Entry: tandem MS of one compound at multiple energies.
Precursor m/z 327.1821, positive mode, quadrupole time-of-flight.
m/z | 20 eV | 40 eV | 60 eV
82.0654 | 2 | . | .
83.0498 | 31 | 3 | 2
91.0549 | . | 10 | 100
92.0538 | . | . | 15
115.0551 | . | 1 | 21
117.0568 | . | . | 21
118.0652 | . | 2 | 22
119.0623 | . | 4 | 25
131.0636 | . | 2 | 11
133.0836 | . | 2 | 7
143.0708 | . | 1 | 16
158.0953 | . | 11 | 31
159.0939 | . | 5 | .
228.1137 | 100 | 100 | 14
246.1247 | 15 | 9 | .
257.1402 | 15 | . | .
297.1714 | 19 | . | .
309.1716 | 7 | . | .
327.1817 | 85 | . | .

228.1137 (C13H14N3O+) is most intense at low collision energy but is overtaken by 91.0549 (C7H7+) at high collision energy.
Question: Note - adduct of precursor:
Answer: [M+H]+
Question: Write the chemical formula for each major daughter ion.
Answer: 297.1714 C17H21N4O+, 257.1402 C14H17N4O+, 228.1137 C13H14N3O+, 91.0549 C7H7+, 83.0498 C5H7O+
Question: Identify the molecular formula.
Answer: C18H22N4O2
Question: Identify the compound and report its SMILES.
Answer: Cc1nc(C(=O)NC2C3COCC32)nn1-c1ccccc1C(C)C
